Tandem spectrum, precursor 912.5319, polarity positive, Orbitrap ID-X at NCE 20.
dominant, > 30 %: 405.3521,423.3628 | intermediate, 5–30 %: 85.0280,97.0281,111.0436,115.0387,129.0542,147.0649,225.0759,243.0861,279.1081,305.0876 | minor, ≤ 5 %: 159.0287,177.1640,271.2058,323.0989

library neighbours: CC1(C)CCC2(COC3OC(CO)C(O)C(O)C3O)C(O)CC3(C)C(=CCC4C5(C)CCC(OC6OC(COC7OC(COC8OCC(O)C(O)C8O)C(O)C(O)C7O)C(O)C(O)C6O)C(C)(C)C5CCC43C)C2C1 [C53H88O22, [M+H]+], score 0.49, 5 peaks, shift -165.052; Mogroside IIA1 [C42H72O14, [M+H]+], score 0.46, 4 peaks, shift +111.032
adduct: [M+NH4]+
formula: C47H74O16
class: Prenol lipids / Terpene glycosides
smiles: CC1OC(OC2C(O)C(C(=O)O)OC(OC3CCC4(C)C(CCC5(C)C4C=CC4=C6CC(C)(C)CC(O)C6(C)CCC45C)C3(C)C)C2OC2OCC(O)C(O)C2O)C(O)C(O)C1O
name: challenge-149
